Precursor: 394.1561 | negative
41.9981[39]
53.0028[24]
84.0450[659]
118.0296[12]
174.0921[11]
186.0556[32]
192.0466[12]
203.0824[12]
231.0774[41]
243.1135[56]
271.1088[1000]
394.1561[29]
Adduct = [M-H]-
Neutral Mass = 395.1645
Formula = C22H22FN3O3
Fragments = 271.1088 C15H15N2O3-, 243.1135 C14H15N2O2-, 84.0450 C4H6NO-
Smiles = c1(NC(=O)C2CC(=O)N(c3ccccc3F)C2)ccc(CN2CCCC2=O)cc1
Instrument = Orbitrap ID-X
Collision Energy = stepped or merged NCE 20/30/60
